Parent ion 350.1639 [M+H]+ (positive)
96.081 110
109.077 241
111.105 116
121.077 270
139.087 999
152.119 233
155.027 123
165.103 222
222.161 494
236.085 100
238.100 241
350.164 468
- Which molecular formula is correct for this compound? C18H24ClN3O2
- Molecular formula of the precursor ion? C18H25ClN3O2+
- Moieties: alcohol; tertiary amine; benzene ring; piperidine; pyrazole; aryl chloride
- Which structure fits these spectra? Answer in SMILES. OCCn1nccc1C1CCN(CCOc2ccc(Cl)cc2)CC1
- Name: 2-(5-{1-[2-(4-chlorophenoxy)ethyl]piperidin-4-yl}-1H-pyrazol-1-yl)ethan-1-ol
- Instrument: Bruker timsTOF Pro 2
- Which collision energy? 40 eV
- CCS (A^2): 191.1
